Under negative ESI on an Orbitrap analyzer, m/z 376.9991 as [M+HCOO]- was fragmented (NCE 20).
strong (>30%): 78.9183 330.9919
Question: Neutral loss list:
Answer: CH2O2 (formic acid from the adduct) to 330.9919
Question: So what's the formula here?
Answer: C11H13BrN2O5
Question: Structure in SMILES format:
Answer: O=c1[nH]c(=O)n(C2CC(O)C(CO)O2)cc1C=CBr
Question: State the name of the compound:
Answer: Brivudine
